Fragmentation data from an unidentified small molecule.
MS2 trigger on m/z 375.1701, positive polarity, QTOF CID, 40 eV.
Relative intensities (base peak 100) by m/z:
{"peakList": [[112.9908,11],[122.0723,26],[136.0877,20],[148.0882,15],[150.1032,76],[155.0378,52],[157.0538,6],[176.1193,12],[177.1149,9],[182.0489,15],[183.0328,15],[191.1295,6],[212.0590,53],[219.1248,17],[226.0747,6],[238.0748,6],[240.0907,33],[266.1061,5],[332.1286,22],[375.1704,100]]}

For [M+H]+ the neutral molecule weighs 375.1701 - 1.0073 = 374.1628.
formula_candidates=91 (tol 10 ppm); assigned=C18H23ClN6O; error=+1.7 ppm; rdbe=10
Main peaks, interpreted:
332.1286 C16H19ClN5O+, loss of C2H5N
240.0907 C11H15ClN3O+, loss of C7H9N3
219.1248 C11H15N4O+, loss of C7H9ClN2
212.0590 C9H11ClN3O+, loss of C9H13N3
183.0328 C8H8ClN2O+, loss of C10H16N4
182.0489 C8H9ClN3+, loss of C10H15N3O
155.0378 C7H8ClN2+, loss of C11H16N4O
150.1032 C8H12N3+, loss of C10H12ClN3O
136.0877 C7H10N3+, loss of C11H14ClN3O
Identified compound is 1-[5-chloro-2-(propan-2-yl)pyrimidine-4-carbonyl]-4-(6-methylpyridazin-3-yl)-1,4-diazepane; C18H23ClN6O; Cc1ccc(N2CCCN(C(=O)c3nc(C(C)C)ncc3Cl)CC2)nn1
